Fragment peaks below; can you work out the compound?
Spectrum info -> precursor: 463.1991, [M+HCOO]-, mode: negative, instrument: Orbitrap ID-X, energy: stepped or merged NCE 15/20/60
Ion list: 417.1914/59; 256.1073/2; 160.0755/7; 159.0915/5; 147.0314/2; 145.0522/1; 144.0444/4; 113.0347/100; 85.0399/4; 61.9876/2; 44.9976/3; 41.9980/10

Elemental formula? C24H26N4O3. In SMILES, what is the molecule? COc1ccc2c(c1)cc(C(=O)NC(C)C(=O)NCCc1c[nH]c3ccccc13)n2C.
